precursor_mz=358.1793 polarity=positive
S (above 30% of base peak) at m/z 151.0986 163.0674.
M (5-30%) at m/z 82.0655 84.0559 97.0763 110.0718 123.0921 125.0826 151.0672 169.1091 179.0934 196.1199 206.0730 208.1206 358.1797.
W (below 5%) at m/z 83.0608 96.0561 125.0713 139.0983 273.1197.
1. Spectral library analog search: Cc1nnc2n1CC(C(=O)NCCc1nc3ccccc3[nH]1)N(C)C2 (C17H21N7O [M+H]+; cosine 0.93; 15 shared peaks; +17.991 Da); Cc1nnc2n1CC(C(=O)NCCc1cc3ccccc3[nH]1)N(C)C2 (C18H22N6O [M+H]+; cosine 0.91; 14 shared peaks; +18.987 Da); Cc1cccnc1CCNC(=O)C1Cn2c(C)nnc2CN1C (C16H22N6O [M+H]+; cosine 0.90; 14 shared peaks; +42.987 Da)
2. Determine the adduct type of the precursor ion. [M+H]+
3. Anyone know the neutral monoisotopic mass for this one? 357.1713
4. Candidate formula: C17H20FN7O
5. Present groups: amide; tertiary amine; benzene ring; imidazole; aryl fluoride
6. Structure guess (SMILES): Cc1nnc2n1CC(C(=O)NCCc1nc3cc(F)ccc3[nH]1)N(C)C2
7. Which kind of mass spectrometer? Bruker timsTOF Pro 2
8. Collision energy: 40 eV
9. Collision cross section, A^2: 178.9
